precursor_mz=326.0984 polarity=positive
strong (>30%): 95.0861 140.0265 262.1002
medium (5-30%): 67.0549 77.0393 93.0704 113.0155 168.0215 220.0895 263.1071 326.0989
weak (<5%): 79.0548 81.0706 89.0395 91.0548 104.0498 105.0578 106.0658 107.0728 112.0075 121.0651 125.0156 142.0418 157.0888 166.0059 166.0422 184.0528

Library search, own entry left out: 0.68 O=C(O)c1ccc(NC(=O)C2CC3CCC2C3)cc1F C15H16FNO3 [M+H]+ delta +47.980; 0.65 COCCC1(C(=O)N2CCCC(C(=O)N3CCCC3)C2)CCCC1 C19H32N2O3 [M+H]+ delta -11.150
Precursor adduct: [M+H]+
Calc. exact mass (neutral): 325.0903
Based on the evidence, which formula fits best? C16H20ClNO2S
What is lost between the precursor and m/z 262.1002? CH4OS
Do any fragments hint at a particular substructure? 77.0393 = phenyl
Detected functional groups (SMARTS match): amide, benzene ring, aryl chloride
Molecular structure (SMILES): CS(=O)Cc1cc(NC(=O)CC2=CCCCC2)ccc1Cl
Which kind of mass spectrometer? Bruker timsTOF Pro 2
Which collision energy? 20/40/60 eV combined
CCS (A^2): 174.8
